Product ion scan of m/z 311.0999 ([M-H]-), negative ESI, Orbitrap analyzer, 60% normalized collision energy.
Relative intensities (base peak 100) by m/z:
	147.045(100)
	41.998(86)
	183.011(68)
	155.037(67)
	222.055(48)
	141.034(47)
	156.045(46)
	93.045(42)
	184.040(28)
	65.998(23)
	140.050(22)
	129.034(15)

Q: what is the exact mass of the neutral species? 312.1086. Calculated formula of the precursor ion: C15H14F3N2O2-. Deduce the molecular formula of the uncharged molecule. C15H15F3N2O2. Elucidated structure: N#CCCCNC(=O)C1Cc2ccccc2OC1C(F)(F)F.
